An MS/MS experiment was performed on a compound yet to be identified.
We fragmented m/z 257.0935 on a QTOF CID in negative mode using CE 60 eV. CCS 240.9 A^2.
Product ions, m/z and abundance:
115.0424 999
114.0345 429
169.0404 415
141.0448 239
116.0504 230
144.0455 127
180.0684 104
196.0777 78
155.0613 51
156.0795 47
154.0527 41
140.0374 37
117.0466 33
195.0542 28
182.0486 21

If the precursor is [M-H]-, then M = 257.0935 + 1.0073 = 258.1008 Da.
Mass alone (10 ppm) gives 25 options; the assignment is C14H14N2O3, error +1.3 ppm, RDBE 9.
Product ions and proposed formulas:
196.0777 C13H10NO-, loss of CH3NO2
169.0404 C10H5N2O-, loss of C4H8O2
144.0455 C9H6NO-, loss of C5H7NO2
141.0448 C9H5N2-, loss of C5H8O3
116.0504 C8H6N-, loss of C6H7NO3
115.0424 C8H5N-, loss of C6H8NO3
114.0345 C8H4N-, loss of C6H9NO3
Solution: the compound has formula C14H14N2O3 and SMILES O=C(O)CN(C(=O)c1ccc2[nH]ccc2c1)C1CC1.
